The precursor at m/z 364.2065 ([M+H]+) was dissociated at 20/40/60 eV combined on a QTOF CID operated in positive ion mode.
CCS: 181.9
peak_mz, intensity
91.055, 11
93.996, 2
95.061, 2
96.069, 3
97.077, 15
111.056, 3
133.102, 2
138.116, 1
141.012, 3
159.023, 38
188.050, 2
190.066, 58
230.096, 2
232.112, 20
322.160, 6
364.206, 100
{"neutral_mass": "363.1980", "fragments": "322.160 C16H24N3O2S+, 97.077 C5H9N2+, 91.055 C7H7+", "formula": "C19H29N3O2S", "smiles": "Cc1nn(C(C)C)c(C)c1S(=O)(=O)N(C)C(c1ccccc1)C(C)C"}
